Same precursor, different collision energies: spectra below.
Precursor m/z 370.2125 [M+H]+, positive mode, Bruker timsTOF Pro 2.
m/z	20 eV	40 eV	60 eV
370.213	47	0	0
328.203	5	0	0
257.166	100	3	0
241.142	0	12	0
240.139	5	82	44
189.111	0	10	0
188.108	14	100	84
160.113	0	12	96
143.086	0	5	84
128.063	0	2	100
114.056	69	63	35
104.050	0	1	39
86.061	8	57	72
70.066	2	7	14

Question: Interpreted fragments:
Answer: 257.166 C16H21N2O+; 240.139 C16H18NO+; 188.108 C12H14NO+; 160.113 C11H14N+; 114.056 C5H8NO2+; 104.050 C7H6N+; 86.061 C4H8NO+; 70.066 C4H8N+
Question: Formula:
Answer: C21H27N3O3
Question: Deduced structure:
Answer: CC(=O)N(C)CC(=O)N1CCCC1c1nc(-c2ccccc2)c(C(C)C)o1
